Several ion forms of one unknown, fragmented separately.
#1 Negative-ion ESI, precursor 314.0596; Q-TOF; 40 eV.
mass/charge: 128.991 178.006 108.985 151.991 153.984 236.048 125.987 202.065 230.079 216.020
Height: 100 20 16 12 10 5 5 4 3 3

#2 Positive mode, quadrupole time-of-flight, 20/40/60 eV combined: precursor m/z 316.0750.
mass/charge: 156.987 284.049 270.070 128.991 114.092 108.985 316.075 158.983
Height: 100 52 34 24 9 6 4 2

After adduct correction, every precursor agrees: 315.0669 from 314.0596 as [M-H]-; 315.0677 from 316.0750 as [M+H]+.
Predicted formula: C14H15ClFNO4
Which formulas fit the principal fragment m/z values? from the [M-H]- precursor, 236.048 C12H11ClNO2-, 178.006 C9H5ClNO-, 151.991 C7H3ClNO-, 128.991 C6H3ClF-, 108.985 C6H2Cl-
Report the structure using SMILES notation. COCC1(C(=O)O)CCCN1C(=O)c1ccc(Cl)cc1F
Which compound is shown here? 1-(4-chloro-2-fluorobenzoyl)-2-(methoxymethyl)pyrrolidine-2-carboxylic acid
